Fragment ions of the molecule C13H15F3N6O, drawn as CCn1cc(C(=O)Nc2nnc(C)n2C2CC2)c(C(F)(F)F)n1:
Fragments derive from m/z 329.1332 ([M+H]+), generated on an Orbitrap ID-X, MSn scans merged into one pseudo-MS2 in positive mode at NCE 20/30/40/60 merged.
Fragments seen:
57.0135   21 / 77.0197   5 / 115.9942   7 / 141.0094   9 / 163.0112   100 "C5H2F3N2O+" / 179.0617   6 / 189.0824   5 / 191.0426   60 "C7H6F3N2O+" / 221.0582   3 / 241.0832   3 "C11H9N6O+" / 249.0895   9 "C10H10FN6O+" / 261.0895   4 "C11H10FN6O+" / 269.1146   8 "C13H13N6O+" / 289.1210   59 "C13H14FN6O+" / 309.1271   17 "C13H15F2N6O+" / 329.1329   75 "C13H16F3N6O+"
